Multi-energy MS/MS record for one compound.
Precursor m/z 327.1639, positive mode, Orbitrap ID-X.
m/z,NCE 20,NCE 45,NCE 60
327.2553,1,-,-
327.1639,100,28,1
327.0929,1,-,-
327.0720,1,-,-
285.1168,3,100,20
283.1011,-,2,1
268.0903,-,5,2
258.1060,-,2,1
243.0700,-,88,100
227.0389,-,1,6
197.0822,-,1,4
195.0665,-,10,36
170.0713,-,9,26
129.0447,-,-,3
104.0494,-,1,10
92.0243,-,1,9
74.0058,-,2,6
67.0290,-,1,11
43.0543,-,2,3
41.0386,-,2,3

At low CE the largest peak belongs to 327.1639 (C18H23N4S+); by high CE, 243.0700 (C12H11N4S+) is largest.
1. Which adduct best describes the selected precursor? [M+H]+
2. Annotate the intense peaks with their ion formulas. 285.1168 C15H17N4S+, 243.0700 C12H11N4S+
3. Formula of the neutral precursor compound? C18H22N4S
4. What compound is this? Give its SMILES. c1(N(CCC)CCC)nc(SC)nc(-c2ccccc2)c1C#N
